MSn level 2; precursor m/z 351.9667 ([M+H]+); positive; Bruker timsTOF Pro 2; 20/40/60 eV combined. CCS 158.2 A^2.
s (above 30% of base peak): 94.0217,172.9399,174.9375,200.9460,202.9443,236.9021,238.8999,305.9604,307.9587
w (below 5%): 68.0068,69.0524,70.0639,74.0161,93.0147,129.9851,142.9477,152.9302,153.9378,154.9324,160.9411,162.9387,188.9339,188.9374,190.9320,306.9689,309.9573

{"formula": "C11H11BrFNO4S", "diagnostic_ions": "70.0639 = pyrrolinium (proline/pyrrolidine immonium)", "name": "1-(3-bromo-2-fluorobenzenesulfonyl)pyrrolidine-2-carboxylic acid", "smiles": "O=C(O)C1CCCN1S(=O)(=O)c1cccc(Br)c1F"}
